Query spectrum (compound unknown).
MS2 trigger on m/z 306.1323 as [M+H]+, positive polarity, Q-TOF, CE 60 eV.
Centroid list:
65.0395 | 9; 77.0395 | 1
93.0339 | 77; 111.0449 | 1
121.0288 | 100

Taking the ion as [M+H]+, the neutral mass is 306.1323 - 1.0073 = 305.1250 Da.
Taking C14H18F3NO3 from the 33 candidates at 10 ppm (+3.8 ppm error, RDBE 5).
Observed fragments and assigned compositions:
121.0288 C7H5O2+, loss of C7H14F3NO
93.0339 C6H5O+, loss of C8H14F3NO2
Fragments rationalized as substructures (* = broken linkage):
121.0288 *Oc1ccc(C(*)=O)cc1
93.0339 *Oc1ccc(*)cc1
Match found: C14H18F3NO3 / CC(C)(C)Oc1ccc(C(=O)NCC(O)C(F)(F)F)cc1
